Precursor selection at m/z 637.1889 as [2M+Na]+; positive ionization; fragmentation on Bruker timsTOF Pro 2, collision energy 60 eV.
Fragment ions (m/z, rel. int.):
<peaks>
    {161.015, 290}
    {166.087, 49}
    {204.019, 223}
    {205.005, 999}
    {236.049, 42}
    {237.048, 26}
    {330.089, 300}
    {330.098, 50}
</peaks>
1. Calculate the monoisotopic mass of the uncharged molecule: 307.0991
2. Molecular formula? C14H17N3O3S
3. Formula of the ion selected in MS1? C28H34N6NaO6S2+
4. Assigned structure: O=C(Cc1cn2ccsc2n1)NC1(C(=O)O)CCCCC1
5. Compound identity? 1-(2-{imidazo[2,1-b][1,3]thiazol-6-yl}acetamido)cyclohexane-1-carboxylic acid
